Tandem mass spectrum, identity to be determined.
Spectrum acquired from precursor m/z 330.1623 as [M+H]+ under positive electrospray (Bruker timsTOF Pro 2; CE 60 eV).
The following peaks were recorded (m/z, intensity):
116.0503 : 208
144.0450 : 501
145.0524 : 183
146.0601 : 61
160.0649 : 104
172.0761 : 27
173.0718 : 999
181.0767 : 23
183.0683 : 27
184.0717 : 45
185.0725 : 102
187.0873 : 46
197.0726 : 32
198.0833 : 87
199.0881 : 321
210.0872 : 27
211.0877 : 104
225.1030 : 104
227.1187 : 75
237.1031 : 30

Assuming [M+H]+, what neutral mass results? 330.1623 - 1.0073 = 329.1550 Da.
formula_candidates=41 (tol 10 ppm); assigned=C18H20FN3O2; error=+3.2 ppm; rdbe=10
Fragment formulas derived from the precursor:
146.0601 C9H8NO+, loss of C9H13FN2O
145.0524 C9H7NO+, loss of C9H14FN2O
116.0503 C5H7FNO+, loss of C13H14N2O
Structural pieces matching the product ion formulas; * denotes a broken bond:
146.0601 *c1ccc2cccc(O)c2n1
145.0524 *c1ccc2cccc(O)c2n1
116.0503 *C(*)C(=O)N1CC(F)C1
Best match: O=C(C1CCN(c2ccc3cccc(O)c3n2)CC1)N1CC(F)C1 [C18H20FN3O2]
